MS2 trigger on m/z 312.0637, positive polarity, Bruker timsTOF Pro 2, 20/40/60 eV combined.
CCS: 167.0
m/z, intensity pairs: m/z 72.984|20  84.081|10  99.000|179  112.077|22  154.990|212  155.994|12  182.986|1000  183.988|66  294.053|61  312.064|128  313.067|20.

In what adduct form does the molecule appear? [M+H]+. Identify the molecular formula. C14H14ClNO5. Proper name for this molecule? 1-(7-chloro-1,3-dioxaindane-5-carbonyl)piperidine-3-carboxylic acid. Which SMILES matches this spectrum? C(=O)(c1cc(Cl)c2c(c1)OCO2)N1CCCC(C(=O)O)C1.
